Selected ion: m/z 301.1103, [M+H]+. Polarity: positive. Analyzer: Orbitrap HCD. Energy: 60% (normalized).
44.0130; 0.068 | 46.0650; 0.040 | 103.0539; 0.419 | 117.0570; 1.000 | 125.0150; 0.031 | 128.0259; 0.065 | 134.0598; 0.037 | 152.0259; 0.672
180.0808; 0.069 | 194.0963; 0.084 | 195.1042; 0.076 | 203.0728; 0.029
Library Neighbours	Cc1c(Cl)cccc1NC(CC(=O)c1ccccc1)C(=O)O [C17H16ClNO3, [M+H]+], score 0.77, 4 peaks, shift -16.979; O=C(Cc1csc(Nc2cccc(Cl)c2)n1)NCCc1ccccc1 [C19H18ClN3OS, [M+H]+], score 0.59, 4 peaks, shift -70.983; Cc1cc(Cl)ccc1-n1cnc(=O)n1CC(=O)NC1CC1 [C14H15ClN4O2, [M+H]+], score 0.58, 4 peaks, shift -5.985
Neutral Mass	300.1029
Formula	C17H17ClN2O
Class	Benzoxazines
Smiles	CCN=C1Nc2ccc(Cl)cc2C(C)(c2ccccc2)O1
